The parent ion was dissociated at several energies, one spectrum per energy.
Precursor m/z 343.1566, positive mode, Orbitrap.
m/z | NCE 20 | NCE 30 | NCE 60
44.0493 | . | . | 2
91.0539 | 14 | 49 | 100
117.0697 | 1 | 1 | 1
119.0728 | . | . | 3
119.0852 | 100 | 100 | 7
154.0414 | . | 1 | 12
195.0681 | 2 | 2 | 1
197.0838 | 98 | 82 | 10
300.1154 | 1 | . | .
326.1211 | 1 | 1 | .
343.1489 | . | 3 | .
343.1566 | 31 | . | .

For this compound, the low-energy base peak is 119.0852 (C9H11+) and the high-energy base peak is 91.0539 (C7H7+).
Selected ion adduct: [M+H]+
Proposed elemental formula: C20H23ClN2O
What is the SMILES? CCC(C(=O)N1CCN(c2cccc(Cl)c2)CC1)c1ccccc1
Record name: 1-[4-(3-chlorophenyl)piperazin-1-yl]-2-phenylbutan-1-one
